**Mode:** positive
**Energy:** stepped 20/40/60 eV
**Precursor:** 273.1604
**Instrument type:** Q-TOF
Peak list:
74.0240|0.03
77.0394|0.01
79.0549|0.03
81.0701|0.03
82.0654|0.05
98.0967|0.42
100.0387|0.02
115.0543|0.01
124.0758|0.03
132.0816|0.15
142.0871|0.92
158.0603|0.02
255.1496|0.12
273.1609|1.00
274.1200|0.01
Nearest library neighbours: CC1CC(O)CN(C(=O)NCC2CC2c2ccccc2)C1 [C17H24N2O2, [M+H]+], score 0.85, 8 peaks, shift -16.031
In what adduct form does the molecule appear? [M+H-NH3]+
Which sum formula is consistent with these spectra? C16H23N3O2
Neutral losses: H2O (water) to 255.1496
Which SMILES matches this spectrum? CC1(O)CCN(C(=O)NC2Cc3ccccc3C2N)CC1
